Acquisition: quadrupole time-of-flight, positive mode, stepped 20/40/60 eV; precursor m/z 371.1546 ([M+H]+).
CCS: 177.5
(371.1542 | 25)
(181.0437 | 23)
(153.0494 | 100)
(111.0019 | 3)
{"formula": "C19H22N4O2S", "precursor_ion": "C19H23N4O2S+", "fragments": "181.0437 C8H9N2OS+; 153.0494 C7H9N2S+", "smiles": "N1(C(=O)C2CCCN2c2nccs2)CCN(C(=O)c2ccccc2)CC1"}
